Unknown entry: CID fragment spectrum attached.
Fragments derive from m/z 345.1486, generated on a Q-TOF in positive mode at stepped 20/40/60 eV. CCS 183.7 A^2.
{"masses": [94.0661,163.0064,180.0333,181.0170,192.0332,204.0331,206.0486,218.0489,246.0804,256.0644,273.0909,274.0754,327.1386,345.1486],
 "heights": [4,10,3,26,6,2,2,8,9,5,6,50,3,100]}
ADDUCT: [M+H]+
FORMULA: C18H21ClN4O
GROUPS: amide, aniline nitrogen, pyridine, piperidine, aryl chloride
SMILES: O=C(NCC1CC1)C1CCCN(c2ccc3cc(Cl)cnc3n2)C1
